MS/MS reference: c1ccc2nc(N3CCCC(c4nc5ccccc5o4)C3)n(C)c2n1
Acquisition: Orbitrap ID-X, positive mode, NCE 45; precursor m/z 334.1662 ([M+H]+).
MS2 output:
# mass/charge,abundance,Annotation
149.0820,6,C7H9N4+
161.0821,3,C8H9N4+
186.0912,100,C12H12NO+
215.1291,15,C12H15N4+
334.1660,5,C19H20N5O+
